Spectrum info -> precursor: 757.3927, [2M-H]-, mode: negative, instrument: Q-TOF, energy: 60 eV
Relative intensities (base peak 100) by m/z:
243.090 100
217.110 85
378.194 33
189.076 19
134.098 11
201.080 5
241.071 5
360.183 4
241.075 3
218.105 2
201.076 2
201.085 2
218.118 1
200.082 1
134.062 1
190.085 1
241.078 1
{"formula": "C21H25N5O2", "fragments": "378.194 C21H24N5O2-, 243.090 C12H11N4O2-, 217.110 C11H13N4O-", "smiles": "O=C(CCc1c(C)nc2c(C(N)=O)cnn2c1C)Nc1c(C)cccc1CC"}
